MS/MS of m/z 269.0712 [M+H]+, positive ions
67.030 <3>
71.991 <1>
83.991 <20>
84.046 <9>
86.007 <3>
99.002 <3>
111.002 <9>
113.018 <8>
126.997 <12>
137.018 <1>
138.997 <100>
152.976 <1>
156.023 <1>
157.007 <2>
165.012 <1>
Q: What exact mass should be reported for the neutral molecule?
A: 268.0630
Q: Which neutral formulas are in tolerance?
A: C18H8N2O (+1.0 ppm), C11H18Cl2O3 (+2.3 ppm), C10H12N4O3S (+3.4 ppm), C9H16O7S (+8.4 ppm); 35 CHNOPSFCl formulas within 10 ppm
Q: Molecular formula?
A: C10H12N4O3S
Q: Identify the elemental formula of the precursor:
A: C10H13N4O3S+
Q: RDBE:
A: 7
Q: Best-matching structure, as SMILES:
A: CC(=O)N1CC(C(=O)Nc2nc(C(N)=O)cs2)C1
Q: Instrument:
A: Bruker timsTOF Pro 2
Q: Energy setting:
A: 60 eV
Q: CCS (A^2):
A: 152.2
